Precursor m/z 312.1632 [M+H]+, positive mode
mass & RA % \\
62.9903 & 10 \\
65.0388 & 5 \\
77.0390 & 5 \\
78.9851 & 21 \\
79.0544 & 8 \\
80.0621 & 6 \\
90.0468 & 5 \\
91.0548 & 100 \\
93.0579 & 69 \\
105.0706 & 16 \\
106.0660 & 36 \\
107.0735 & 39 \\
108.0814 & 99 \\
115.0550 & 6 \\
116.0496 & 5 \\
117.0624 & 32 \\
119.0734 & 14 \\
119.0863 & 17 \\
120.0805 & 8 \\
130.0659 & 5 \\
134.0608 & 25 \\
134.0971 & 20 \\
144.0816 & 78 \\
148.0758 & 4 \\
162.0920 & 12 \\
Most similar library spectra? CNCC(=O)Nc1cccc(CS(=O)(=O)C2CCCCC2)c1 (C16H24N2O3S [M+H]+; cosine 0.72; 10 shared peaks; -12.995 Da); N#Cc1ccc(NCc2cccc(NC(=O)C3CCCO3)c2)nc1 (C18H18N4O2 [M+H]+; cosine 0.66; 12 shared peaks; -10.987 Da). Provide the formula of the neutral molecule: C16H25NO3S. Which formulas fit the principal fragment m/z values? 144.0816 C10H10N+; 108.0814 C7H10N+; 107.0735 C7H9N+; 93.0579 C6H7N+; 91.0548 C7H7+. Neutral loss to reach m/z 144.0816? C6H16O3S. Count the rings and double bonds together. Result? 5. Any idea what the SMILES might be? CCC(CC)N(C(=O)C(C)S(C)(=O)=O)c1cccc(C)c1. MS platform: Bruker timsTOF Pro 2. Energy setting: 60 eV. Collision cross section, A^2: 169.2.
